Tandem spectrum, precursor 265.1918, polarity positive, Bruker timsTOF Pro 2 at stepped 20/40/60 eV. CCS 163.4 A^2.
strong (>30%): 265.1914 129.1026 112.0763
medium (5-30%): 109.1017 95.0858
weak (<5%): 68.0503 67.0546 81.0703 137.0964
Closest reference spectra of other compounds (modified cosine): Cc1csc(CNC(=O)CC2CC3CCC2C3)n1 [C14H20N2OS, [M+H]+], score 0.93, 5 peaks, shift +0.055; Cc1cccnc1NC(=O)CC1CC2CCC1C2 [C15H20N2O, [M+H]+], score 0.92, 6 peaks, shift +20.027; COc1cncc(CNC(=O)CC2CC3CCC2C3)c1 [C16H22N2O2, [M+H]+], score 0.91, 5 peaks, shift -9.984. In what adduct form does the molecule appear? [M+H]+. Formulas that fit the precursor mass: C8H24N8S (+0.2 ppm), C15H24N2O2 (+2.8 ppm), C12H28N2O2S (-9.9 ppm); 8 CHNOPSFCl formulas within 10 ppm. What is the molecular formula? C15H24N2O2. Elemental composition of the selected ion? C15H25N2O2+. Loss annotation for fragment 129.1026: C9H12O. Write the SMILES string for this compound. C12CCC(C1)CC2CC(=O)N1CCC(CC(N)=O)C1.
